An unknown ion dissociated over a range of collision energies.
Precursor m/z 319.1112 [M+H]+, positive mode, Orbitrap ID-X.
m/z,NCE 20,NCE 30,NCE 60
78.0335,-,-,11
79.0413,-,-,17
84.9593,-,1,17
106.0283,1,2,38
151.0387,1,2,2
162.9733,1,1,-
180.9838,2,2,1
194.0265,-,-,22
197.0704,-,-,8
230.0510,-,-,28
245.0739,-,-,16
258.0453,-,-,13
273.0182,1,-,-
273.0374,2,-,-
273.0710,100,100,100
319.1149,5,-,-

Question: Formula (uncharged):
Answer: C16H18N2O3S
Question: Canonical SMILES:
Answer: C(=O)(OCC)c1c(NC(=O)c2cccnc2)sc(C)c1CC
Question: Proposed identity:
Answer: GNF-Pf-1575
